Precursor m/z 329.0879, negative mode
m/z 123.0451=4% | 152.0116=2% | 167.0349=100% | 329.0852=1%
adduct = [M-H]-
neutral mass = 330.0951
formula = C14H18O9
precursor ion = C14H17O9-
fragments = 167.0349 C8H7O4-, 123.0451 C7H7O2-
class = Phenylpropanoids and polyketides > Tannins > Hydrolyzable tannins
groups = carboxylic acid; alcohol; methoxy; glycoside; benzene ring
smiles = COc1cc(C(=O)O)ccc1OC1OC(CO)C(O)C(O)C1O
name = VANILLIC ACID 4-BETA-D-GLUCOSIDE
reported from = Picea glauca, Picea abies, Larix kaempferi, Larix decidua
instrument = Orbitrap ID-X
collision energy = NCE 20%
